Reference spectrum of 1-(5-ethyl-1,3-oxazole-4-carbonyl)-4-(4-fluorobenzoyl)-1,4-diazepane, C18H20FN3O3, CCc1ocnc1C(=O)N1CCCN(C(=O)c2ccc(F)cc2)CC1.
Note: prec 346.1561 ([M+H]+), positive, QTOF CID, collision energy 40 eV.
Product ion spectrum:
ABUNDANT, >30%: 123.0244 | LESS ABUNDANT, 5-30%: 95.0294, 124.0397
Ion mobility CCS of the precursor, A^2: 178.0
